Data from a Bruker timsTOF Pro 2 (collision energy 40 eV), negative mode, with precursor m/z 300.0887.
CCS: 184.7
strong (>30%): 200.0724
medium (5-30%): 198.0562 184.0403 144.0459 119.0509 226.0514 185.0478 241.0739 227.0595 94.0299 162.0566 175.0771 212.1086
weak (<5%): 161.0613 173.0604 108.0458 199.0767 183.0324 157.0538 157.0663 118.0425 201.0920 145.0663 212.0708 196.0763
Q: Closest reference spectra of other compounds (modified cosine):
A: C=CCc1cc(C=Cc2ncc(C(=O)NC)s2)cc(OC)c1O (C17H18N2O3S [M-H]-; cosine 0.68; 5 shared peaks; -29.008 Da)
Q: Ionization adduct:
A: [M-H]-
Q: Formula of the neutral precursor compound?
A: C16H15NO5
Q: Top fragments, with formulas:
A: 200.0724 C12H10NO2-; 198.0562 C12H8NO2-; 144.0459 C9H6NO-
Q: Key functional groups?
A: carboxylic acid; amide; benzene ring; furan
Q: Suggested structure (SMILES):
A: Cc1oc(CNC(=O)c2ccc3c(c2)CCO3)cc1C(=O)O
